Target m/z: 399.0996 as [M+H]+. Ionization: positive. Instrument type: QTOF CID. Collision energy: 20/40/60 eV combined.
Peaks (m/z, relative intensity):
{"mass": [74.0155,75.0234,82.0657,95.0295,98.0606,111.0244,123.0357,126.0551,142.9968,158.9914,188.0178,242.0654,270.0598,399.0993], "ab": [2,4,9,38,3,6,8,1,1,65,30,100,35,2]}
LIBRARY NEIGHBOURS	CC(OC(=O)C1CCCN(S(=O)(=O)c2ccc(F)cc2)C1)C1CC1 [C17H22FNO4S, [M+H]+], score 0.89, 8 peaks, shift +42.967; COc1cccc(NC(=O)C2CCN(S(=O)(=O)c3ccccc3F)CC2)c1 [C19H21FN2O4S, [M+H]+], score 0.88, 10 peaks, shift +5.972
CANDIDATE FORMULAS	C18H17F3N2O3S (+2.8 ppm), C16H19F4O5P (+4.3 ppm), C14H26Cl2F2O4S (+6.6 ppm), C9H16F5N6O4P (+8.1 ppm); 214 CHNOPSFCl formulas within 10 ppm
FORMULA	C18H17F3N2O3S
RDBE	10
SMILES	O=C(Nc1cccc(F)c1F)C1CCN(S(=O)(=O)c2ccccc2F)CC1
NAME	N-(2,3-difluorophenyl)-1-(2-fluorobenzenesulfonyl)piperidine-4-carboxamide
